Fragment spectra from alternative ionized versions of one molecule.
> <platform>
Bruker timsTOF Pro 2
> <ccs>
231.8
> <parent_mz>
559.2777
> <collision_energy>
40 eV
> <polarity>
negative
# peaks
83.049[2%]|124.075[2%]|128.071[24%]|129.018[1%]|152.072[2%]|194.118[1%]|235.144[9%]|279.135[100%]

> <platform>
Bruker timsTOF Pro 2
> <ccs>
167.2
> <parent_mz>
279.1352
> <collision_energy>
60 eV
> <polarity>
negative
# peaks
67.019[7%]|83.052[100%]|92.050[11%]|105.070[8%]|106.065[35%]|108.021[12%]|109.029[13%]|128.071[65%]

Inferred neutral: 280.1425 from 559.2777 as [2M-H]-; 280.1425 from 279.1352 as [M-H]-
Question: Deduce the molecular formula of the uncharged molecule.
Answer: C14H20N2O4
Question: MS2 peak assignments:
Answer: from the [2M-H]- precursor, 279.135 C14H19N2O4-; 235.144 C13H19N2O2-; 128.071 C6H10NO2-
Question: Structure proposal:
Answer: Cc1noc(C)c1C(C)C(=O)NC(C)(C(=O)O)C1CC1
